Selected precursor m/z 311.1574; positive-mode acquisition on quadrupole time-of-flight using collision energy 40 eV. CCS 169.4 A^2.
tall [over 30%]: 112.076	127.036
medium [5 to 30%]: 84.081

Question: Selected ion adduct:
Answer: [M+H]+
Question: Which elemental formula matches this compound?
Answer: C16H20F2N2O2
Question: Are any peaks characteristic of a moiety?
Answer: 84.081 = tetrahydropyridinium (piperidine type)
Question: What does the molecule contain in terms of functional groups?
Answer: amide; lactam; benzene ring; aryl fluoride
Question: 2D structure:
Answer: CCN(Cc1ccc(F)cc1F)C(=O)C1CCCC(=O)N1C
Question: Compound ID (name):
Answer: N-[(2,4-difluorophenyl)methyl]-N-ethyl-1-methyl-6-oxopiperidine-2-carboxamide
